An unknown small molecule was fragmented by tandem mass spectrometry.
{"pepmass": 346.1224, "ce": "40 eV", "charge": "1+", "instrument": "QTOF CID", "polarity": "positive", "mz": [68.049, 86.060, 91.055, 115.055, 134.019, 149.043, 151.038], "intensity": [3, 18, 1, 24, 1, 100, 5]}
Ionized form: [M+H]+. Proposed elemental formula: C17H19N3O3S. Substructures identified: amide, alcohol, thioether, benzene ring, pyrrolidine. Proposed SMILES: Cc1noc(C2CC(O)CN2C(=O)C2SCCc3ccccc32)n1. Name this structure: (3R,5R)-1-(3,4-dihydro-1H-2-benzothiopyran-1-carbonyl)-5-(3-methyl-1,2,4-oxadiazol-5-yl)pyrrolidin-3-ol.
